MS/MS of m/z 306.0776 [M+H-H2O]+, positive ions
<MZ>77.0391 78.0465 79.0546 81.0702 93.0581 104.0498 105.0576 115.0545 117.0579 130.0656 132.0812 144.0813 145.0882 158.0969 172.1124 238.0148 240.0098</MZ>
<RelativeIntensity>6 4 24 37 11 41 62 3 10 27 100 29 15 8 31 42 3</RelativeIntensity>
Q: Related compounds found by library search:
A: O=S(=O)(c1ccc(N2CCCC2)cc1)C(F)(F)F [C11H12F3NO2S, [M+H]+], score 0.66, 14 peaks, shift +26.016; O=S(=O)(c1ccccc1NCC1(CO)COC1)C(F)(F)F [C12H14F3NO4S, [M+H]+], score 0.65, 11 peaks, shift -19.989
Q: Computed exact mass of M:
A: 323.0803
Q: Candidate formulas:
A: C13H16F3NO3S (+1.8 ppm), C9H18N5O4PS (-2.5 ppm), C18H13NO5 (+4.7 ppm), C10H20F3NO3S2 (-8.6 ppm); 67 CHNOPSFCl formulas within 10 ppm
Q: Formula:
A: C13H16F3NO3S
Q: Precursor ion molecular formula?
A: C13H15F3NO2S+
Q: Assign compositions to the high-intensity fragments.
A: 238.0148 C8H7F3NO2S+; 172.1124 C12H14N+; 144.0813 C10H10N+; 132.0812 C9H10N+; 130.0656 C9H8N+; 105.0576 C7H7N+; 104.0498 C7H6N+; 81.0702 C6H9+
Q: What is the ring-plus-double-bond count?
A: 5
Q: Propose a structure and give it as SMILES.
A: O=S(=O)(c1ccccc1NCC1(O)CCCC1)C(F)(F)F
Q: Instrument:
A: Bruker timsTOF Pro 2
Q: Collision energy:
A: 40 eV
Q: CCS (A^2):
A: 159.2
